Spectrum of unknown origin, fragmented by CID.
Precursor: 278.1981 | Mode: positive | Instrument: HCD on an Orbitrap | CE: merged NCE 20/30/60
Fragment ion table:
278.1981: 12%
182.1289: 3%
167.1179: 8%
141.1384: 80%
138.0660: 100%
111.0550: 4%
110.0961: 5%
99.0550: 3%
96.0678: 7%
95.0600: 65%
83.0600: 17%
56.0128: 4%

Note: [M+H]+ assumed; M = 278.1981 - 1.0073 = 277.1908 Da.
There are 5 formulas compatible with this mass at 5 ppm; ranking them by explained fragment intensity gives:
C14H23N5O +2.0 ppm, 100%
C11H24FN5O2 -2.1 ppm, 39%
C12H28N3O2P -3.9 ppm, 39%
C13H28ClN3O -4.6 ppm, 27%
In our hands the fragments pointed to C14H23N5O: +2.0 ppm, RDBE 6.
Breaking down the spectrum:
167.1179 C9H15N2O+, loss of C5H9N3
141.1384 C8H17N2+, loss of C6H7N3O
138.0660 C6H8N3O+, loss of C8H16N2
111.0550 C5H7N2O+, loss of C9H17N3
110.0961 C7H12N+, loss of C7H12N4O
96.0678 C5H8N2+, loss of C9H16N3O
95.0600 C5H7N2+, loss of C9H17N3O
83.0600 C4H7N2+, loss of C10H17N3O
56.0128 C2H2NO+, loss of C12H22N4
Parts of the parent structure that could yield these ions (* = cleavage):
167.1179 *C(=O)N1CCCC2CN(C)CC21
141.1384 *N1CCCC2CN(C)CC21
138.0660 *C(=O)NCc1cncn1C
110.0961 *CCC1CN(C)CC1*
Taken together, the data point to (4aS,7aS)-6-methyl-N-[(1-methyl-1H-imidazol-5-yl)methyl]-octahydro-1H-pyrrolo[3,4-b]pyridine-1-carboxamide (C14H23N5O; CN1CC2CCCN(C(=O)NCc3cncn3C)C2C1).
WARNING: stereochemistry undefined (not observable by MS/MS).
